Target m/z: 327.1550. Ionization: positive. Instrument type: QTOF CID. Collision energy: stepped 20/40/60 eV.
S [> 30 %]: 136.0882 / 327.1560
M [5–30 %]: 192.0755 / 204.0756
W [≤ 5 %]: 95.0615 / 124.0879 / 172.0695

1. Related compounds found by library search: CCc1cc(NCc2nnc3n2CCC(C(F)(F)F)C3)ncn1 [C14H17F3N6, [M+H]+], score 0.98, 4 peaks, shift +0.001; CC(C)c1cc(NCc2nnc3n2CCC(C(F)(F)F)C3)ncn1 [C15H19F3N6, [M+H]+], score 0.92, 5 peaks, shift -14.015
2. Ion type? [M+H]+
3. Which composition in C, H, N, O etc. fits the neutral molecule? C14H17F3N6
4. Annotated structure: Cc1cc(NCc2nnc3n2CCC(C(F)(F)F)C3)nc(C)n1
